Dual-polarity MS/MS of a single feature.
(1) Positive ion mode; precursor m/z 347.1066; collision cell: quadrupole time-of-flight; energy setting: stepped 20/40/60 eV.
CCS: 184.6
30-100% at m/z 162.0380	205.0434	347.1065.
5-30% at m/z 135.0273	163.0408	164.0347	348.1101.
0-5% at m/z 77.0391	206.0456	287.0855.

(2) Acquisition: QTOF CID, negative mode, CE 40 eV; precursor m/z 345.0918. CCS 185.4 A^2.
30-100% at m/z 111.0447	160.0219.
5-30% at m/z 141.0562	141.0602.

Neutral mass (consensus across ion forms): 346.0993 from 347.1066 as [M+H]+; 346.0991 from 345.0918 as [M-H]-
Formula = C17H18N2O4S
Fragments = from the [M-H]- precursor, 160.0219 C9H6NS-, 141.0562 C7H9O3-, 111.0447 C6H7O2-
Smiles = O=C(O)CC1(NC(=O)c2cc(-c3ccccc3)ns2)CCOCC1
